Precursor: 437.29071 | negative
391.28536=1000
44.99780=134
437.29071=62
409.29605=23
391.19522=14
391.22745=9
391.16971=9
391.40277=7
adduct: [M+HCOO]-
neutral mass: 392.2927
candidate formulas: C22H42F2OS (+0.2 ppm), C24H40O4 (-0.4 ppm), C17H40N6O2S (-2.1 ppm), C15H34F2N10 (-2.8 ppm), C21H41FO5 (-3.3 ppm); 10 CHNOPSFCl formulas within 5 ppm
formula: C24H40O4
fragments: 391.28536 C24H39O4-; 44.99780 CHO2-
smiles: C(C)(CCC(=O)O)C1CCC2C3C(O)CC4CC(O)CCC4(C)C3CCC12C
reported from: Homo sapiens
instrument: Orbitrap ID-X
collision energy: NCE 15
